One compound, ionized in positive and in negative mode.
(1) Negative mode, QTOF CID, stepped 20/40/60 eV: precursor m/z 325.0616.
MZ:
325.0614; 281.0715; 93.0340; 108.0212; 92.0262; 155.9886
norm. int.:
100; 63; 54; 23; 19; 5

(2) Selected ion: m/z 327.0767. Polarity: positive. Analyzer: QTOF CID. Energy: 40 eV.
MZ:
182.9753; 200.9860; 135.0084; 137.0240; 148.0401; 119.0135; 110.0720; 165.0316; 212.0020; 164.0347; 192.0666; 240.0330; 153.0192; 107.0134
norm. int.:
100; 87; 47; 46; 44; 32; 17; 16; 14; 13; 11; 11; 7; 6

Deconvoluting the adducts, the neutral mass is 326.0689 from 325.0616 as [M-H]-, 326.0694 from 327.0767 as [M+H]+.
formula: C12H14N4O5S
fragments: from the [M-H]- precursor, 281.0715 C11H13N4O3S-; 93.0340 C6H5O-
smiles: O=C(O)c1cc(S(=O)(=O)NCCCn2cncn2)ccc1O
name: 2-hydroxy-5-{[3-(1H-1,2,4-triazol-1-yl)propyl]sulfamoyl}benzoic acid
